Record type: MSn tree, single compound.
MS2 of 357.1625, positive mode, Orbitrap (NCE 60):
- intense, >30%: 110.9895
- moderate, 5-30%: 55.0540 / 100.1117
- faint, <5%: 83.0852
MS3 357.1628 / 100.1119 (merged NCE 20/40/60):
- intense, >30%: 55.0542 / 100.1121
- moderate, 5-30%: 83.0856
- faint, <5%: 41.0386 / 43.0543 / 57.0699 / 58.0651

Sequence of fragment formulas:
C20H25N2O2S+, minus C14H11NO2S gives C6H14N+
ADDUCT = [M+H]+
FORMULA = C20H24N2O2S
SMILES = N(C(=O)c1cccs1)C(Cc1ccccc1)C(=O)N1CC(C(C)C)C1
